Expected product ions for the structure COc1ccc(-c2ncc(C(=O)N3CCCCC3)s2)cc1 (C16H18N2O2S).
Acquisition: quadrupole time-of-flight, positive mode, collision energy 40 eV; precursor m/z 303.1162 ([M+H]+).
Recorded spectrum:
84.0815:93 108.0450:49 112.0765:82 133.0529:23 134.0609:211 136.0764:221 149.0301:29 151.0223:360 170.0645:57 177.0249:42 190.0332:239 192.0485:157 205.0559:24 218.0277:43 220.0436:154 260.0992:157 288.0934:257 303.1168:999
Ion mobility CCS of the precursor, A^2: 174.0
